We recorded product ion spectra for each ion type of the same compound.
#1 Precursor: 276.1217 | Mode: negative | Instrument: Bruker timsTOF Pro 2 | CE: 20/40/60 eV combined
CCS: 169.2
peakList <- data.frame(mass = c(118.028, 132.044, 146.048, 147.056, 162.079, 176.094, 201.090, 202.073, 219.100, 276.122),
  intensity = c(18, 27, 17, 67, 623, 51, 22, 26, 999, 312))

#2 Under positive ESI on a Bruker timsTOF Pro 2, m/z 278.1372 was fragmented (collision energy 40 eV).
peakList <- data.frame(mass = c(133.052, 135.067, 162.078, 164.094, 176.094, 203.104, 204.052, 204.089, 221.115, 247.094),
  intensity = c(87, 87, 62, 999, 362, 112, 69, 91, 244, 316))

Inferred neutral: 277.1290 from 276.1217 as [M-H]-, 277.1299 from 278.1372 as [M+H]+
1. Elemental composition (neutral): C11H15N7O2
2. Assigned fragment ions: from the [M+H]+ precursor, 247.094 C10H11N6O2+; 221.115 C9H13N6O+; 203.104 C9H11N6+; 176.094 C8H10N5+; 164.094 C7H10N5+
3. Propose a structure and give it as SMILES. CNC(=O)NC(=O)Cn1cnc2c(N(C)C)ncnc21
